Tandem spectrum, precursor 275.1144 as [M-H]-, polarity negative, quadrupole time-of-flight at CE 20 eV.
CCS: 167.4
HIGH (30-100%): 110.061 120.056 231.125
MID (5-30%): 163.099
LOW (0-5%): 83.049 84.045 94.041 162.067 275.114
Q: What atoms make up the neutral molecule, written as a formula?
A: C13H16N4O3
Q: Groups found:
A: carboxylic acid; amide; aniline nitrogen; piperazine
Q: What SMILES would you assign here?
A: O=C(O)C1(C(=O)N2CCN(c3cccnn3)CC2)CC1
Q: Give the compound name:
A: 1-[4-(pyridazin-3-yl)piperazine-1-carbonyl]cyclopropane-1-carboxylic acid
